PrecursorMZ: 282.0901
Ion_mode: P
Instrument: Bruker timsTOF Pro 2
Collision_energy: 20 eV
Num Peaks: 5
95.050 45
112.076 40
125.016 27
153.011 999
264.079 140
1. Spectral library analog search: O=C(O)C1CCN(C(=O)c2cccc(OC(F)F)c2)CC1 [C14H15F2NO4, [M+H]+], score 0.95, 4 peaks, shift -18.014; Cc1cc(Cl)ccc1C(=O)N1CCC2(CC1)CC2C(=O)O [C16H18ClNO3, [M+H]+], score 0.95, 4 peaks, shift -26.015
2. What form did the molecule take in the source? [M+H]+
3. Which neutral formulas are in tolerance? C9H13F2N3O5 (+1.8 ppm), C14H16ClNO3 (+3.4 ppm), C11H20ClNO3S (-8.6 ppm), C15H11N3O3 (+9.9 ppm); 34 CHNOPSFCl formulas within 10 ppm
4. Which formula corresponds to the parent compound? C14H16ClNO3
5. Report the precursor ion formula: C14H17ClNO3+
6. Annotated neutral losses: H2O (water) to 264.079
7. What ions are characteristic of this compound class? 125.016 = chlorobenzyl
8. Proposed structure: Cc1cc(Cl)ccc1C(=O)NC1CCCC1C(=O)O
